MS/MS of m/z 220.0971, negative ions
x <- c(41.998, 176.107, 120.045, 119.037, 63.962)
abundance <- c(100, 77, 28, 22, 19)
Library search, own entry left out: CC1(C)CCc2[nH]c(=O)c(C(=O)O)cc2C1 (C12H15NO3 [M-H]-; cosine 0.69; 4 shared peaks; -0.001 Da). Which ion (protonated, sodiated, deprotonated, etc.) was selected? [M-H]-. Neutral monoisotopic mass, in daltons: 221.1052. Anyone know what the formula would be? C12H15NO3. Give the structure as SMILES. CC(C)(C)NC(=O)c1ccc(C(=O)O)cc1. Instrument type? Orbitrap ID-X. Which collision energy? 60% (normalized).
